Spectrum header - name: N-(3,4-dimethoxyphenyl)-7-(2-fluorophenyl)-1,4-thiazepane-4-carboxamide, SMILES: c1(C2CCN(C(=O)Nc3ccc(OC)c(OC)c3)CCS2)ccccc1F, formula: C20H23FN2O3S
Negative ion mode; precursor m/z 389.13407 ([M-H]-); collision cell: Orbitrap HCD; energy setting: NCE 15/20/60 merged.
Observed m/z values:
strong (>30%): 210.07591 [C11H13FNS-]
medium (5-30%): 95.02958 140.00937 141.01720 389.13557 [C20H22FN2O3S-]
weak (<5%): 121.01095 135.02663 149.04221 190.06886 [C11H12NS-]
